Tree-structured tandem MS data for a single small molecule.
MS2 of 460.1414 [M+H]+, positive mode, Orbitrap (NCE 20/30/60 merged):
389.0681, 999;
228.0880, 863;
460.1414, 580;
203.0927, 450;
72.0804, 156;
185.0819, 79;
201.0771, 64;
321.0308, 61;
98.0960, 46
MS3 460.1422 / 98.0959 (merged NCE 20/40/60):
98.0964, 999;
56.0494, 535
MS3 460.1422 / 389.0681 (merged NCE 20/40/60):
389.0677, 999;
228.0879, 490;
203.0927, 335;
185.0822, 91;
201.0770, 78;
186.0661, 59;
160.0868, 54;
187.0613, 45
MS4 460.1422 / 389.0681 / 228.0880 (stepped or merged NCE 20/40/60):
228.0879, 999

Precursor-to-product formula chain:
C21H24Cl2N7O+, minus C15H12Cl2N6O gives C6H12N+
C21H24Cl2N7O+, minus C4H9N gives C17H15Cl2N6O+, minus C6H5Cl2N gives C11H10N5O+
What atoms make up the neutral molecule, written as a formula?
C21H23Cl2N7O
Annotation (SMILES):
CCN1CCN(c2ncc(-c3cc(=O)nc(Nc4cc(Cl)cc(Cl)c4)[nH]3)c(C)n2)CC1
